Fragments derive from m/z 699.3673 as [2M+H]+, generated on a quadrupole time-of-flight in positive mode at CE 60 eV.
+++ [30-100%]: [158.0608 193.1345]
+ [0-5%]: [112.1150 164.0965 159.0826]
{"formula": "C21H23N3O2", "fragments": "193.1345 C11H17N2O+, 158.0608 C10H8NO+", "smiles": "COc1ccccc1N1CCN(C(=O)c2c(C)[nH]c3ccccc23)CC1"}
